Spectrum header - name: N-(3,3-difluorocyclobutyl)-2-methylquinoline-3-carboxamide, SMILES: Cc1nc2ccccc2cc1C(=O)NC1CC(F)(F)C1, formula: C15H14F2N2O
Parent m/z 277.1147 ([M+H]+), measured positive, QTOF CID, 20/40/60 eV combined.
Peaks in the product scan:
115.055=670  141.058=41  142.066=767  170.061=475  199.051=29  213.103=46  228.078=30  277.116=1000
